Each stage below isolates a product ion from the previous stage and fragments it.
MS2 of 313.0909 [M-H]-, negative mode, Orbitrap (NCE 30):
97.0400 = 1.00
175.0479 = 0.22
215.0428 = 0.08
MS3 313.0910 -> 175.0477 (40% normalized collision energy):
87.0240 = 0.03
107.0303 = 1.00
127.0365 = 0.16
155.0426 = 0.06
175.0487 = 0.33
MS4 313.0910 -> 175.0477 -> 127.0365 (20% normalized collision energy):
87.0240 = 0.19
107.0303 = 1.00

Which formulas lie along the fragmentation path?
C13H12F3N4O2- -(C6H6N2O2)-> C7H6F3N2- -(FHN2)-> C7H5F2-
Q: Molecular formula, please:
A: C13H13F3N4O2
Q: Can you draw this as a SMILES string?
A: Cc1cc(NC(=O)Cn2nc(C(F)(F)F)cc2C2CC2)no1
